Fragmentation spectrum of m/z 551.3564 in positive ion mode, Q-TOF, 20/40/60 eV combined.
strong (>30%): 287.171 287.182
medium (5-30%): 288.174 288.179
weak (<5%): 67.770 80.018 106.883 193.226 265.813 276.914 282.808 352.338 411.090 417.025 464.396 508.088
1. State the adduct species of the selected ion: [2M+Na]+
2. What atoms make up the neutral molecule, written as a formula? C15H24N2O2
3. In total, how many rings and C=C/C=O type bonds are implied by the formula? 5
4. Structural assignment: CN(C)C(CNC(=O)C1CCCCC1)c1ccco1
